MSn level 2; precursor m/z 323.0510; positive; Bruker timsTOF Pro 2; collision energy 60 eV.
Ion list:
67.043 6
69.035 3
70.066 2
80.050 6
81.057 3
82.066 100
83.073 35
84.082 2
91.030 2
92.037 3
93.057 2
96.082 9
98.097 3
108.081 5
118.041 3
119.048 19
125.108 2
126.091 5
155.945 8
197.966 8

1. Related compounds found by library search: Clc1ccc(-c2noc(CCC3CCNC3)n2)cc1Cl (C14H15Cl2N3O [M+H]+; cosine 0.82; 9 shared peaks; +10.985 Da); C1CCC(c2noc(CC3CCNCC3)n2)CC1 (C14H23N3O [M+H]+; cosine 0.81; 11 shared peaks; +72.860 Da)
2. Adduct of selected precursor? [M+H]+
3. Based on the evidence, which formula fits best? C13H15BrN4O
4. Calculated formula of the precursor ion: C13H16BrN4O+
5. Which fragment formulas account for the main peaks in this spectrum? 96.082 C6H10N+, 83.073 C5H9N+, 82.066 C5H8N+
6. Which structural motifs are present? tertiary amine; pyridine; pyrrolidine; aryl bromide
7. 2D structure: CN1CCC(Cc2nc(-c3cncc(Br)c3)no2)C1
